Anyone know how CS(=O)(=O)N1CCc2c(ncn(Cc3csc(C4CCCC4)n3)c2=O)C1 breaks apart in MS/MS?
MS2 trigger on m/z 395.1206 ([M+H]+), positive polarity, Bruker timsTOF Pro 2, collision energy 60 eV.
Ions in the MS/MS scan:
mz=69.0700; h=7; id=C5H9+ | mz=70.9953; h=94 | mz=72.9908; h=7 | mz=96.0816; h=48 | mz=98.0068; h=16; id=C4H4NS+ | mz=133.0894; h=7 | mz=166.0690; h=100; id=C9H12NS+
Collision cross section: 189.6
